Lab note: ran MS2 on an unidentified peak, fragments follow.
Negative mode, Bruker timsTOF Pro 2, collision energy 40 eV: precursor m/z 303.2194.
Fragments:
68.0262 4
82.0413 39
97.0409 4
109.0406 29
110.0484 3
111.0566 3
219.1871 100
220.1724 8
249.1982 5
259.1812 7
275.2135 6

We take [M-H]-, so the intact neutral weighs 303.2194 + 1.0073 = 304.2267 Da.
Accurate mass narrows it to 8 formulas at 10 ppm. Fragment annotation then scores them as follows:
C17H28N4O +1.2 ppm, 100%
C14H29FN4O2 -2.6 ppm, 38%
C10H25FN10 +6.3 ppm, 79%
m/z 220.1724: C14H22NO- (C17H28N4O); unassigned (C10H25FN10).
C17H28N4O explains the most fragment signal, so it is taken as the formula (+1.2 ppm, 6 rings plus double bonds).
Main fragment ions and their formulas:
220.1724 C14H22NO-, loss of C3H5N3
82.0413 C3H4N3-, loss of C14H23NO
68.0262 C2H2N3-, loss of C15H25NO
Bond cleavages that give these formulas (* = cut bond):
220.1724 *C(=O)NCC1(C2CCCCC2)CCCCC1
82.0413 *Cn1ccnn1
68.0262 *n1ccnn1
Pretty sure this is O=C(Cn1ccnn1)NCC1(C2CCCCC2)CCCCC1 - formula checks out as C17H28N4O.
